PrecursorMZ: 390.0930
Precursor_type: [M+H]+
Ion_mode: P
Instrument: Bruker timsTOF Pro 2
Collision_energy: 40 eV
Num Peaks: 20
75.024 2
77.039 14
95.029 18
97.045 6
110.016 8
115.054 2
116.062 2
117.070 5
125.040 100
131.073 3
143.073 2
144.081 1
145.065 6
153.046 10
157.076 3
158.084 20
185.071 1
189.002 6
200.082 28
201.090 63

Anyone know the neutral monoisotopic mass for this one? 389.0846. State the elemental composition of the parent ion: C18H17FN3O4S+. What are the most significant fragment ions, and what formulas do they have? 200.082 C11H10N3O+; 189.002 C7H6FO3S+; 158.084 C10H10N2+; 125.040 C7H6FO+; 117.070 C9H9+; 97.045 C6H6F+; 95.029 C6H4F+; 77.039 C6H5+. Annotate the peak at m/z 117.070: C9H9+. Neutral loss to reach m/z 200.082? C7H7FO3S. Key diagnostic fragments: 77.039 = phenyl. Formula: C18H16FN3O4S. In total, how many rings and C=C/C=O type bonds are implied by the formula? 12. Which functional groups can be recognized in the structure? methoxy, aniline nitrogen, sulfonamide, benzene ring, aryl fluoride. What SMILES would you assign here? c1cc2c(cc1-c1nnc(NS(=O)(=O)c3ccc(F)c(OC)c3)o1)CCC2.
